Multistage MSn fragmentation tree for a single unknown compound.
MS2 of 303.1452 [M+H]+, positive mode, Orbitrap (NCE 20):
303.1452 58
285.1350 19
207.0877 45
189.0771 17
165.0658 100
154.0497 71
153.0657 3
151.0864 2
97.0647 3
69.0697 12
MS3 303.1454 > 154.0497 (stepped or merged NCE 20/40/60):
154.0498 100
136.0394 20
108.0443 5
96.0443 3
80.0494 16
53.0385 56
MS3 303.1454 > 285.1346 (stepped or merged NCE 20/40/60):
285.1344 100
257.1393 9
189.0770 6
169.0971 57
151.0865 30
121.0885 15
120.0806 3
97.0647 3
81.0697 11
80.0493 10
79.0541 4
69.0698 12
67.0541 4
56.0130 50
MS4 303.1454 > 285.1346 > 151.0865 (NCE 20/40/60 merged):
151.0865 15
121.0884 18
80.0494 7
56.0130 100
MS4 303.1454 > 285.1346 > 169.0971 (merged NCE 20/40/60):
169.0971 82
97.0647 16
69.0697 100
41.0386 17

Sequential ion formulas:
C15H19N4O3+ -(H2O)-> C15H17N4O2+ -(C7H6N2O)-> C8H11N2O+
Which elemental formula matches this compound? C15H18N4O3. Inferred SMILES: O=C(NCc1noc(C2CCCC2)n1)c1coc(C2CC2)n1.
